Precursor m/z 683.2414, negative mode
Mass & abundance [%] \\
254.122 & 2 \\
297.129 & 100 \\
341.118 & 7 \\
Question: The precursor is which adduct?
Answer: [2M-H]-
Question: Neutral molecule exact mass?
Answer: 342.1249
Question: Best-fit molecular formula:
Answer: C15H22N2O5S
Question: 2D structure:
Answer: CC(NC(=O)C(C)(C)C(=O)O)c1ccc(S(=O)(=O)N(C)C)cc1
Question: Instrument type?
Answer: Bruker timsTOF Pro 2
Question: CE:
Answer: 40 eV
Question: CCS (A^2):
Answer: 237.1
